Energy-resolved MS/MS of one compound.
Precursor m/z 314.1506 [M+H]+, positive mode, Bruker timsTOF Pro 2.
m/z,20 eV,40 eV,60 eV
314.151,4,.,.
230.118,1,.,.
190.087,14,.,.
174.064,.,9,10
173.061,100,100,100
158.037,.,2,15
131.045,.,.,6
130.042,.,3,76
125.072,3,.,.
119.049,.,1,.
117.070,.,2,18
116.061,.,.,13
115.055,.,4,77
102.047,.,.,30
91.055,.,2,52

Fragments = 190.087 C11H12NO2+; 173.061 C11H9O2+; 130.042 C7H4N3+; 117.070 C9H9+; 115.055 C9H7+; 102.047 C8H6+; 91.055 C7H7+
Formula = C17H19N3O3
Smiles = CCc1ccc2occ(C(=O)NC(C)(C)c3noc(C)n3)c2c1
